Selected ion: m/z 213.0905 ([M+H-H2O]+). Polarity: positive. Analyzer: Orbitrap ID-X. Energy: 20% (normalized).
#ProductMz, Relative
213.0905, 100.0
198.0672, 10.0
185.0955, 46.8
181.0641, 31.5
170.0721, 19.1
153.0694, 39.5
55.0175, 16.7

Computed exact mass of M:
230.0943
Formulas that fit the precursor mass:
C14H14O3 (-2.2 ppm), C5H16FN4O3P (-2.7 ppm), C6H16ClFN4O2 (-3.4 ppm), C9H14F4O2 (+3.5 ppm); 8 CHNOPSFCl formulas within 5 ppm
Provide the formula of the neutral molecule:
C14H14O3
Parent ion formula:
C14H13O2+
Exercise: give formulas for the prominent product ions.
185.0955 C13H13O+; 181.0641 C13H9O+; 170.0721 C12H10O+; 153.0694 C12H9+; 55.0175 C3H3O+
Biosynthetic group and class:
Shikimates and Phenylpropanoids / Styrylpyrones / Kavalactones and derivatives
Any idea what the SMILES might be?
COC1=CC(=O)OC(C=Cc2ccccc2)C1
Name:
Kawain
What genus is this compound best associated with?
Piper
